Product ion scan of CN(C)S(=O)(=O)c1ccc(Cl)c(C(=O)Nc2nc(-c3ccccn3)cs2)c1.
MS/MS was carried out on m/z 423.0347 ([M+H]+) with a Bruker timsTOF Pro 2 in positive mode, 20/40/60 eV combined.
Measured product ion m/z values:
# +++ over 30%
138.9950 [C7H4ClO+]	202.9571 [C7H4ClO3S+]	245.9990 [C9H9ClNO3S+]	423.0348 [C17H16ClN4O3S2+]
# ++ 5 to 30%
154.9899
CCS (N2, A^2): 189.4
